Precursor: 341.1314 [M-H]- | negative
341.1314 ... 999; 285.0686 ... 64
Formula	C19H19FN2O3
Fragments	285.0686 C15H10FN2O3-
Smiles	CN1C(=O)C(C)(C)COc2cc(NC(=O)c3cccc(F)c3)ccc21
Instrument	Orbitrap ID-X
Collision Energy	20% (normalized)
